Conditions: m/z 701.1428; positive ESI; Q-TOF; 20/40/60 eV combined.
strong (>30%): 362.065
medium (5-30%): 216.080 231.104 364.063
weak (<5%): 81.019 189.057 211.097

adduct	[2M+Na]+
formula	C16H18FNO2S2
fragments	362.065 C16H18FNNaO2S2+, 216.080 C11H12FNNaO+
smiles	CC(C)C(NC(=O)CS(=O)c1cccs1)c1ccc(F)cc1
